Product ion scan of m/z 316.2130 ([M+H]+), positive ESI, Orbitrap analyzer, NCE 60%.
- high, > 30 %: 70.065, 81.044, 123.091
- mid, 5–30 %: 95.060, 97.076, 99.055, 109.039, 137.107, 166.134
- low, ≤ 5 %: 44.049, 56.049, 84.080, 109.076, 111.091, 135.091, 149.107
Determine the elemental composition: C17H25N5O
Any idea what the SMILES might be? C1C(c2ccnn2C)CCCN1C(=O)Cc1ccn(C(C)C)n1
